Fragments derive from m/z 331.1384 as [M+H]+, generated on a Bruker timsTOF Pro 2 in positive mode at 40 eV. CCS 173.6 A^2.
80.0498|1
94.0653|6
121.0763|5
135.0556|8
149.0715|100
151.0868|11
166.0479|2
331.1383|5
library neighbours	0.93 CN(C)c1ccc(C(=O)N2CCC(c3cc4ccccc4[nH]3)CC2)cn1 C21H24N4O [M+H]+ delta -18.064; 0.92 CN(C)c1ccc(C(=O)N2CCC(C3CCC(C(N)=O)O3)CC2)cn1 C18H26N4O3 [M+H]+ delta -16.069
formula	C14H17F3N4O2
fragments	151.0868 C8H11N2O+, 149.0715 C8H9N2O+, 135.0556 C7H7N2O+
smiles	CN(C)c1ccc(C(=O)N2CC(C(N)=O)C(C(F)(F)F)C2)cn1
